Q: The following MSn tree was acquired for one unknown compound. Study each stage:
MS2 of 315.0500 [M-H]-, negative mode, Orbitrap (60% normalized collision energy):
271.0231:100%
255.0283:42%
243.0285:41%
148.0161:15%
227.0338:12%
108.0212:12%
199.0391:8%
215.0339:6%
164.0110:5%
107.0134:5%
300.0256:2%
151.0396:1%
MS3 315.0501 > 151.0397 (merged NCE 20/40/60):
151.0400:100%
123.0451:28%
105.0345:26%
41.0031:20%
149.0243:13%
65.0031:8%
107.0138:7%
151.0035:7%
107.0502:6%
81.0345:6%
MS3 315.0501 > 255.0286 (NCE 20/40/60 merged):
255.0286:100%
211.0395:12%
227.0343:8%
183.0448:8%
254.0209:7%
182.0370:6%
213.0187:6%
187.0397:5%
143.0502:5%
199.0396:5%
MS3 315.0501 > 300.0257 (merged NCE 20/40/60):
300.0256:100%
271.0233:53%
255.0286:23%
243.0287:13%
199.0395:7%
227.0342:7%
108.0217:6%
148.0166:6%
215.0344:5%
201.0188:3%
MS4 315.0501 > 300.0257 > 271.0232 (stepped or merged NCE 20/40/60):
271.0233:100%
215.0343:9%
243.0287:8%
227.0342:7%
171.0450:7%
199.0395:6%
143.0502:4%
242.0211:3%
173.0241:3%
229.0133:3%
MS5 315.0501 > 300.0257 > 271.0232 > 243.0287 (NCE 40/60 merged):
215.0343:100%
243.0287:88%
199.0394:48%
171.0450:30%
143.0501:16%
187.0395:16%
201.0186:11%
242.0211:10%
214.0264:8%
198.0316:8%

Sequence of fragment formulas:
C16H11O7- -(C8H4O4)-> C8H7O3-
C16H11O7- -(C2H4O2)-> C14H7O5-
C16H11O7- -(CH3)-> C15H8O7- -(CHO)-> C14H7O6- -(CO)-> C13H7O5-
Suggest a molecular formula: C16H12O7. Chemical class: Flavonoids / O-methylated flavonoids. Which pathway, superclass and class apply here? Shikimates and Phenylpropanoids > Flavonoids. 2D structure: COc1c(-c2ccc(O)c(O)c2)oc2cc(O)cc(O)c2c1=O. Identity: 3-O-Methylquercetin.
